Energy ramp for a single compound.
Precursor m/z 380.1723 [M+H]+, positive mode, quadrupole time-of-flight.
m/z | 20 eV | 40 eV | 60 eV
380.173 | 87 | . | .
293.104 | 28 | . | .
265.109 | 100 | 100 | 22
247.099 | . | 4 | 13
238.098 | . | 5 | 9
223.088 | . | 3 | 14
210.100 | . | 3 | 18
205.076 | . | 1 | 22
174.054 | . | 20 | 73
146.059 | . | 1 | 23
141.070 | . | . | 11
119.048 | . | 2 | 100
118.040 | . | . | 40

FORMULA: C20H21N5O3
SMILES: O=C(NC(Cc1ccccc1)C(=O)N1CCOCC1)c1ccc2nncn2c1
NAME: N-[1-(morpholin-4-yl)-1-oxo-3-phenylpropan-2-yl]-[1,2,4]triazolo[4,3-a]pyridine-6-carboxamide
